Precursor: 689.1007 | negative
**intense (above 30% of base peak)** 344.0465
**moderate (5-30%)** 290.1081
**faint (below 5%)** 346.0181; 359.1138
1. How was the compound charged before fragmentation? [2M-H]-
2. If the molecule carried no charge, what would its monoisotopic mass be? 345.0535
3. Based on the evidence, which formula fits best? C15H17Cl2NO4
4. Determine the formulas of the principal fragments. 344.0465 C15H16Cl2NO4-
5. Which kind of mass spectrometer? Bruker timsTOF Pro 2
6. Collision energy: 20 eV
7. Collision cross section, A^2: 252.1
